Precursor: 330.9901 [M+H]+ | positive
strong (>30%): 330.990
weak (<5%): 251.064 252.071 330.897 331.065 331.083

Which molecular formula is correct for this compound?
C15H11BrN2S
Which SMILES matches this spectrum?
Brc1ccc(Nc2nc(-c3ccccc3)cs2)cc1
Instrument:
Orbitrap ID-X
Collision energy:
NCE 20%
